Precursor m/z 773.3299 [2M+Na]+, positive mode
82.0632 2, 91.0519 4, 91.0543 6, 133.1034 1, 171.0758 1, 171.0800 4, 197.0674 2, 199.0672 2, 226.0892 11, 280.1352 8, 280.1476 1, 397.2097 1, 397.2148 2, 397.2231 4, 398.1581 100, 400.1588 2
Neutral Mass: 375.1695
Formula: C21H21N5O2
Fragments: 398.1581 C21H21N5NaO2+; 171.0800 C12H11O+; 91.0543 C7H7+
Diagnostic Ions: 91.0543 = benzyl/tropylium
Smiles: COc1ccc2cc(CNC(=O)c3cn(C)nc3-c3cnn(C)c3)ccc2c1
Instrument: Bruker timsTOF Pro 2
Collision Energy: 60 eV
Ccs: 271.5
